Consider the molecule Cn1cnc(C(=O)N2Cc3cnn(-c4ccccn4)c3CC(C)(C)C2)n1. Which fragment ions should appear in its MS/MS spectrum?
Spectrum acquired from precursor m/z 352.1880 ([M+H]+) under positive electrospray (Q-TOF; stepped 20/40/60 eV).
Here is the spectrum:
[172.0879, 999]
[352.1882, 515]
[145.0771, 271]
[226.1345, 108]
[157.0646, 84]
[110.0356, 59]
[118.0534, 57]
[170.0722, 42]
Ion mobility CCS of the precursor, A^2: 180.8
